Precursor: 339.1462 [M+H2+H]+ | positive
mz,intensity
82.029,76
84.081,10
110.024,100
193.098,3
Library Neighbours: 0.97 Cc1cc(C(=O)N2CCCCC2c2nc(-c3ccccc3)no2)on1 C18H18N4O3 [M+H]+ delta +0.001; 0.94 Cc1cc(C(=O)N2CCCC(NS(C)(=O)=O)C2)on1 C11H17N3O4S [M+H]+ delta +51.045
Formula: C17H21ClN2O3
Fragments: 110.024 C5H4NO2+, 84.081 C5H10N+, 82.029 C4H4NO+
Name: 4-[1-(2-chlorobenzoyl)piperidine-3-carbonyl]morpholine
Smiles: O=C(c1ccccc1Cl)N1CCCC(C(=O)N2CCOCC2)C1
Instrument: Bruker timsTOF Pro 2
Collision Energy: 60 eV
Ccs: 181.0
